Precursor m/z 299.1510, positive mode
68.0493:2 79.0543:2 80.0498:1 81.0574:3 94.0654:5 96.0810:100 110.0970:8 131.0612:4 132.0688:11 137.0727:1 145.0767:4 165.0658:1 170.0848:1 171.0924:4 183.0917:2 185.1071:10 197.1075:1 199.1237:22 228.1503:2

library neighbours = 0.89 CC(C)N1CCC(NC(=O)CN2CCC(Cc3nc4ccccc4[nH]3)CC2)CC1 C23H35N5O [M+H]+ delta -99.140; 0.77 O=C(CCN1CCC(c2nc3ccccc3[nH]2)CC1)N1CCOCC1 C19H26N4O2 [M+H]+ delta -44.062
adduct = [M+H-NH3]+
candidate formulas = C16H21N5O2 (+2.4 ppm), C11H22ClN9 (+5.1 ppm), C15H25NO6 (+6.6 ppm); 24 CHNOPSFCl formulas within 10 ppm
formula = C16H21N5O2
precursor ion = C16H19N4O2+
rdbe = 9
name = (2-{4-[(1H-1,3-benzodiazol-2-yl)methyl]piperidin-1-yl}acetyl)urea
smiles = C1CC(Cc2nc3ccccc3[nH]2)CCN1CC(=O)NC(N)=O
instrument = Bruker timsTOF Pro 2
collision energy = 40 eV
ccs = 166.5
